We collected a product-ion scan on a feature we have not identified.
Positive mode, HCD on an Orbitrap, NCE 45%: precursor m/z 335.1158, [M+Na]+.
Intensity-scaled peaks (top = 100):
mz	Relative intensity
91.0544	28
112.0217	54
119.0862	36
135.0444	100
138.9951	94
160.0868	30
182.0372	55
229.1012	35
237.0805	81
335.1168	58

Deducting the [M+Na]+ adduct from the precursor gives 335.1158 - 22.9892 = 312.1266 Da.
Accurate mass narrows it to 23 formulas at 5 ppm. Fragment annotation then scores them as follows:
C18H17FN2O2 -2.6 ppm, 90%
C13H20N4O3S +3.1 ppm, 100%
C19H21O2P -4.3 ppm, 74%
C11H17FN8S -4.8 ppm, 68%
C18H17FN2O2 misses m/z 112.0217; C13H20N4O3S gets it as C5H6NS+.
Given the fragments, C13H20N4O3S is the most plausible formula (+3.1 ppm; RDBE 6).
Annotated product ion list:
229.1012 C10H17N2O2S+, loss of C3H3N2NaO
135.0444 C8H7O2+, loss of C5H13N4NaOS
112.0217 C5H6NS+, loss of C8H14N3NaO3
Fragment-to-structure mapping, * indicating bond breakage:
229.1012 *CN1CCOC(C(=O)N2CCSCC2)C1
Our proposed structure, Cc1nnc(CN2CCOC(C(=O)N3CCSCC3)C2)o1, matches the formula C13H20N4O3S.
